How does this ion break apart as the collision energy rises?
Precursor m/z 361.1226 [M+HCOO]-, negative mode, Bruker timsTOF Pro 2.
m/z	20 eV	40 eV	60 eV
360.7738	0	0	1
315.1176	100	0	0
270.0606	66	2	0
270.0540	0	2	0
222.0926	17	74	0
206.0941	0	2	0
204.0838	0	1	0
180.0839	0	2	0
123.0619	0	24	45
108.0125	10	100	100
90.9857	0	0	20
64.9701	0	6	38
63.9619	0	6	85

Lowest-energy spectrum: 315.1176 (C14H20FN2O3S-) on top. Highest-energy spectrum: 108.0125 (C2H6NO2S-) on top.
Fragments: 315.1176 C14H20FN2O3S-, 270.0606 C12H13FNO3S-, 123.0619 C8H8F-, 108.0125 C2H6NO2S-, 90.9857 C2H3O2S-, 64.9701 HO2S-, 63.9619 O2S-
Formula: C14H21FN2O3S
Smiles: Cc1cc(CCNC(=O)CCS(=O)(=O)N(C)C)ccc1F
